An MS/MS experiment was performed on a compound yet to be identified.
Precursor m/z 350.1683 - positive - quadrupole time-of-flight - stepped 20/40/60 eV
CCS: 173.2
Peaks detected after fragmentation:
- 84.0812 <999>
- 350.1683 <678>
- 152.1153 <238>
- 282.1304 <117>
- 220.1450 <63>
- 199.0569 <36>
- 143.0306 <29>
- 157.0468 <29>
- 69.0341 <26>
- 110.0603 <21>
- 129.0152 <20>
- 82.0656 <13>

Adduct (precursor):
[M+H]+
Molecular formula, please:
C18H21F2N3O2
Enter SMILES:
O=C(CCCOc1ccc(F)cc1F)N1CCCC(n2cccn2)C1
